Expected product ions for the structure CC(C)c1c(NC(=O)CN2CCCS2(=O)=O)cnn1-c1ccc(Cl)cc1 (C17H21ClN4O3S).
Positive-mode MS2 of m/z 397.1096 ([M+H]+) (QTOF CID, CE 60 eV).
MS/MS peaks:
#m/z	norm. int.
111.000	7
125.072	5
134.027	100
138.011	42
169.078	17
177.021	8
180.057	6
183.092	7
184.100	12
185.059	16
193.017	6
199.075	5
206.049	30
219.068	13
220.028	55
227.107	7
233.071	8
246.044	7
248.094	7
262.075	63
Ion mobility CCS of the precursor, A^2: 194.2
